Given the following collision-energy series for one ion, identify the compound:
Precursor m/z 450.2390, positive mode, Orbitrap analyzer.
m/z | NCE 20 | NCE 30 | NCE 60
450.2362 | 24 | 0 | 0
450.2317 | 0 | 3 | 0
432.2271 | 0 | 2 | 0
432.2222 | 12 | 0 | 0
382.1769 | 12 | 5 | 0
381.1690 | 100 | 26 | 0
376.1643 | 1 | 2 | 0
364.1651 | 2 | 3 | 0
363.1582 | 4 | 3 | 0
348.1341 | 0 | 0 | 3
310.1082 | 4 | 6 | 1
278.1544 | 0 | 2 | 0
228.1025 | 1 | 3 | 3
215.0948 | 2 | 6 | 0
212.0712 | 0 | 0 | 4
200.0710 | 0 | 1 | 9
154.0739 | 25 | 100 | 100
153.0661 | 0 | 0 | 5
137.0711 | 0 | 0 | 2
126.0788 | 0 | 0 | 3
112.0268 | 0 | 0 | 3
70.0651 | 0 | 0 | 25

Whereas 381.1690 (C21H23N3O4+) is the most intense fragment under gentle conditions, 154.0739 (C7H10N2O2+) prevails under harsh ones.
Adduct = [M+H]+
Fragments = 382.1769 C21H24N3O4+, 381.1690 C21H23N3O4+, 154.0739 C7H10N2O2+, 70.0651 C4H8N+
Formula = C26H31N3O4
Class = Benzopyrans / 1-benzopyrans
Smiles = C=CC(C)(C)C1(CC2NC(=O)C3CCCN3C2=O)C(=O)Nc2cc3c(cc21)C=CC(C)(C)O3
Name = Asperversiamide H
